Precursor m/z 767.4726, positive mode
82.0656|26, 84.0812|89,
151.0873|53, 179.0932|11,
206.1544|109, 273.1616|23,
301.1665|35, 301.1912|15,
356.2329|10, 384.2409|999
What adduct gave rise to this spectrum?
[2M+H]+
Composition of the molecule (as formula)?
C21H29N5O2
Assign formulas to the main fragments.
384.2409 C21H30N5O2+; 206.1544 C13H20NO+; 84.0812 C5H10N+
Functional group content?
amide; secondary amine; benzene ring; piperidine
Top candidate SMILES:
Cc1ccc(C)c(OC2CCN(C(=O)c3cn(C4CCNCC4)nn3)CC2)c1
Which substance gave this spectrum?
4-(2,5-dimethylphenoxy)-1-[1-(piperidin-4-yl)-1H-1,2,3-triazole-4-carbonyl]piperidine
Instrument:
Bruker timsTOF Pro 2
Which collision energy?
stepped 20/40/60 eV
Collision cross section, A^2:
294.7
